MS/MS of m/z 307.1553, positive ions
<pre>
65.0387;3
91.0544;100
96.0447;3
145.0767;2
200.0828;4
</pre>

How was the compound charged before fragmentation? [M+H]+. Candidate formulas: C18H18N4O (-0.1 ppm), C8H16F2N10O (+1.2 ppm), C15H19FN4O2 (-3.9 ppm), C11H15FN10 (+4.9 ppm), C15H24F2O2S (+5.0 ppm); 15 CHNOPSFCl formulas within 5 ppm. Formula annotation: C18H18N4O. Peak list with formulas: 200.0828 C11H10N3O+; 91.0544 C7H7+. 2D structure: CCc1c(C(=O)NCc2ccccc2)cnn1-c1ccccn1. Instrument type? Orbitrap ID-X. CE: 60% (normalized).
